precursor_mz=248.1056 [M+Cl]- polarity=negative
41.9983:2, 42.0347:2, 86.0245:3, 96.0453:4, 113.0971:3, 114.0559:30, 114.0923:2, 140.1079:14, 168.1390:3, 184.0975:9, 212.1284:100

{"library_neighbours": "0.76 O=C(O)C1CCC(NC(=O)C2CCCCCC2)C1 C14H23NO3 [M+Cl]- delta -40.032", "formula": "C11H19NO3", "fragments": "212.1284 C11H18NO3-, 184.0975 C9H14NO3-, 140.1079 C8H14NO-, 114.0559 C5H8NO2-, 96.0453 C5H6NO-", "neutral_losses": "ClH (hydrogen chloride) to 212.1284", "rdbe": "3", "smiles": "CC(C)C(C)C(=O)NC1(C(=O)O)CCC1", "instrument": "Orbitrap ID-X, MSn scans merged into one pseudo-MS2", "collision_energy": "merged NCE 15/20/40/60"}
